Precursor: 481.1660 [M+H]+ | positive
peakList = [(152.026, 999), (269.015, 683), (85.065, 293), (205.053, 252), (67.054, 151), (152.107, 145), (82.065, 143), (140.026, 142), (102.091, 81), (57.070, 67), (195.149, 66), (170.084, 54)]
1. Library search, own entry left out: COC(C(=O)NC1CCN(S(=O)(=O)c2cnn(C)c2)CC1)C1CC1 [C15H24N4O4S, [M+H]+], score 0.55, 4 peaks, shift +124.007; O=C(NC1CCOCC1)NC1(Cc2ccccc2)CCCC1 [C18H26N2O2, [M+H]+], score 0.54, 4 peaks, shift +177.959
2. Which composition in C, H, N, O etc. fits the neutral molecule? C22H29ClN4O4S
3. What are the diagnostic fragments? 57.070 = butyl cation
4. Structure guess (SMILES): Cc1nn(-c2ccc(Cl)cc2)c(C)c1S(=O)(=O)N1CCC(C(=O)NCC2CCCO2)CC1
5. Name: 1-{[1-(4-CHLOROPHENYL)-3,5-DIMETHYL-1H-PYRAZOL-4-YL]SULFONYL}-N-[(OXOLAN-2-YL)METHYL]PIPERIDINE-4-CARBOXAMIDE
6. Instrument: Orbitrap ID-X
7. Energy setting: NCE 60%
